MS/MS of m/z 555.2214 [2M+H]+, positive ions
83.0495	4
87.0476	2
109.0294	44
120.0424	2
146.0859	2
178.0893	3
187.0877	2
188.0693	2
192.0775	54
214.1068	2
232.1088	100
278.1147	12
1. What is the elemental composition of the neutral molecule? C13H15N3O4
2. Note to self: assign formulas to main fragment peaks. 232.1088 C12H14N3O2+; 192.0775 C9H10N3O2+; 109.0294 C6H5O2+
3. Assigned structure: O=C(Nc1cnn(C(C)(C)C(=O)O)c1)c1coc(C)c1
4. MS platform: Bruker timsTOF Pro 2
5. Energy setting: 60 eV
6. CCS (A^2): 240.3
